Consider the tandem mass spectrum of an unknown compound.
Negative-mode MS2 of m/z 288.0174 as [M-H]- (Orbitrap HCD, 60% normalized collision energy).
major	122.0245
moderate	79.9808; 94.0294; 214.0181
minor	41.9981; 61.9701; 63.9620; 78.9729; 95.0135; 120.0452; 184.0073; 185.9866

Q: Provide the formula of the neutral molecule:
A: C10H11NO7S
Q: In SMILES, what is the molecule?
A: O=S(=O)(NOCC(=O)O)c1ccc2c(c1)OCCO2
